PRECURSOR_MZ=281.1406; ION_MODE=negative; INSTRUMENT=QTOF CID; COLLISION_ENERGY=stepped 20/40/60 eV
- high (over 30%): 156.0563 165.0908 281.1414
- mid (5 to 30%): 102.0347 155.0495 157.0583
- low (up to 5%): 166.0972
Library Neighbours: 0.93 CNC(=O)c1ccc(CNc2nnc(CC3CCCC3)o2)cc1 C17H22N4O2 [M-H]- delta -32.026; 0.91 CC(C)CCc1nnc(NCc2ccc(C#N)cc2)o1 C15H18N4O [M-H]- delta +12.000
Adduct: [M-H]-
Neutral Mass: 282.1481
Candidate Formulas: C16H18N4O (-0.7 ppm), C13H27FOS2 (-3.0 ppm), C9H15FN10 (+4.8 ppm); 19 CHNOPSFCl formulas within 10 ppm
Formula: C16H18N4O
Fragments: 165.0908 C8H11N3O-; 156.0563 C9H6N3-; 102.0347 C7H4N-
Groups: nitrile; benzene ring
Smiles: N#Cc1cccc(CNc2nnc(C3CCCCC3)o2)c1
